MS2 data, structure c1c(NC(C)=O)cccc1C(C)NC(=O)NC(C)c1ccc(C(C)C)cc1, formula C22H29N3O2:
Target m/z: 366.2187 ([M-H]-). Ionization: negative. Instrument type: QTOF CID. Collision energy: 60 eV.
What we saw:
135.0921:100[C8H11N2-] 118.0656:98[C8H8N-] 160.0773:67[C10H10NO-] 177.1039:46[C10H13N2O-] 92.0566:17 92.0529:8 161.0752:8 92.0482:3 128.0235:2
CCS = 194.1
